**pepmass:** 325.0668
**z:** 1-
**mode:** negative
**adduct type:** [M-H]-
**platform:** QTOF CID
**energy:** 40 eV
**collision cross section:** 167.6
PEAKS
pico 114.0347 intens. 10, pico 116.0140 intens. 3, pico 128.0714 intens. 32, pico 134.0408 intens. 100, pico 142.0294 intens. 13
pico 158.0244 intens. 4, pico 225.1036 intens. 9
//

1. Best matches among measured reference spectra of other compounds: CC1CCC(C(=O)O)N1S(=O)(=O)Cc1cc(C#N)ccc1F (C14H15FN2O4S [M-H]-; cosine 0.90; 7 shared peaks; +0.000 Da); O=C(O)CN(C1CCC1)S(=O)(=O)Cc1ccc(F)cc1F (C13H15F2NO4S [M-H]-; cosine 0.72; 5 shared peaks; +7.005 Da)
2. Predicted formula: C14H15FN2O4S
3. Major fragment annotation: 134.0408 C8H5FN-; 128.0714 C6H10NO2-; 114.0347 C8H4N-
4. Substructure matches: carboxylic acid; nitrile; sulfonamide; benzene ring; pyrrolidine; aryl fluoride
5. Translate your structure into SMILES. CC1(C(=O)O)CCCN1S(=O)(=O)Cc1cc(C#N)ccc1F
6. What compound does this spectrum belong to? (2S)-1-[(5-cyano-2-fluorophenyl)methanesulfonyl]-2-methylpyrrolidine-2-carboxylic acid
